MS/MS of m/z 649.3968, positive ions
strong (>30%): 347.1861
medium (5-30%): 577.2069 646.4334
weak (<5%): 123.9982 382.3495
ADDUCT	[2M+H]+
NEUTRAL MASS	324.1950
FORMULA	C19H24N4O
INSTRUMENT	Bruker timsTOF Pro 2
COLLISION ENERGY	40 eV
CCS	242.9
